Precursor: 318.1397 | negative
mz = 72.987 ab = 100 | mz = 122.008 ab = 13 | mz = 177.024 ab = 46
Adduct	[M-H]-
Formula	C15H21N5OS
Groups	urea; pyridine
Smiles	CCC(CC)(CC)NC(=O)Nc1nnc(-c2ccccn2)s1
Instrument	Bruker timsTOF Pro 2
Collision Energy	60 eV
Ccs	184.1
